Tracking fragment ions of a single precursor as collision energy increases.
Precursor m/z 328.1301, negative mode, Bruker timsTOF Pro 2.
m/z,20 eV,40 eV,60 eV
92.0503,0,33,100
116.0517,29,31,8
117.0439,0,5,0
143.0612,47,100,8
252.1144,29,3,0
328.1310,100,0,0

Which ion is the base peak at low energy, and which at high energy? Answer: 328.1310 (C17H18N3O4-) and 92.0503 (C6H6N-), respectively.
adduct	[M-H]-
fragments	252.1144 C15H14N3O-; 143.0612 C9H7N2-; 92.0503 C6H6N-
formula	C17H19N3O4
smiles	CC1(C(=O)O)CC(OC)CN1C(=O)c1ccn(-c2ccccc2)n1
